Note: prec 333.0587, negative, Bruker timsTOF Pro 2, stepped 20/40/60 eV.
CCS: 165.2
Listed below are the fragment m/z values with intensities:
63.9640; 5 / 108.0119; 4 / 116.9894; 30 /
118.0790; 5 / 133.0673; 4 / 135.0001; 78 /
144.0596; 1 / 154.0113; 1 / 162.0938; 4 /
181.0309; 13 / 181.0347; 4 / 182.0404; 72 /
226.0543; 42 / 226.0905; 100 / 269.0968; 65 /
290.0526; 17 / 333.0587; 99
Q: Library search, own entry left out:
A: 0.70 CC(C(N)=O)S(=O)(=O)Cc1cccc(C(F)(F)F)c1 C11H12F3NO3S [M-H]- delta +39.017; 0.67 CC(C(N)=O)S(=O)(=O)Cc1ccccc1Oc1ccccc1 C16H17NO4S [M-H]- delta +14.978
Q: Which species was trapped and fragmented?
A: [M-H]-
Q: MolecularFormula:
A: C12H18N2O5S2
Q: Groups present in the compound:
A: amide, sulfone, sulfonamide, benzene ring
Q: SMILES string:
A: CC(C(N)=O)S(=O)(=O)Cc1cccc(S(=O)(=O)N(C)C)c1
